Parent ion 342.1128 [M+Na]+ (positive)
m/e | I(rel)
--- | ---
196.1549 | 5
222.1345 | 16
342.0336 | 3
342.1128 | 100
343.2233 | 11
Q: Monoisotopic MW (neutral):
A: 319.1242
Q: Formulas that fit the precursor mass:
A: C18H14FN5 (+0.8 ppm), C17H21NO3S (-2.0 ppm), C8H20F2N5O4P (+4.6 ppm); 22 CHNOPSFCl formulas within 5 ppm
Q: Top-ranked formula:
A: C17H21NO3S
Q: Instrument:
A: Orbitrap ID-X
Q: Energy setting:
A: NCE 20%
